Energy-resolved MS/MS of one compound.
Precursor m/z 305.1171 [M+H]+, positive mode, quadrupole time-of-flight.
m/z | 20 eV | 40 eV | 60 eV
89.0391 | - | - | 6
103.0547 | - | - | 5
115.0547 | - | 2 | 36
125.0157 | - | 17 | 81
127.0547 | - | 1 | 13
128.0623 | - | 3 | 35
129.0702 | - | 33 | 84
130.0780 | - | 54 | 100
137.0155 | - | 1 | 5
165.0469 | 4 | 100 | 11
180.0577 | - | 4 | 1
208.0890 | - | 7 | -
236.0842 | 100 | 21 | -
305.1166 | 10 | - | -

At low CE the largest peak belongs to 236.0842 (C13H15ClNO+); by high CE, 130.0780 (C10H10+) is largest.
1. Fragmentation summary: 236.0842 C13H15ClNO+; 165.0469 C10H10Cl+; 130.0780 C10H10+; 129.0702 C10H9+; 128.0623 C10H8+; 127.0547 C10H7+; 125.0157 C7H6Cl+; 115.0547 C9H7+
2. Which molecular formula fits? C15H17ClN4O
3. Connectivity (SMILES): O=C(CCn1ccnn1)N1CCC(c2cccc(Cl)c2)C1
4. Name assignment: 1-[3-(3-chlorophenyl)pyrrolidin-1-yl]-3-(1H-1,2,3-triazol-1-yl)propan-1-one
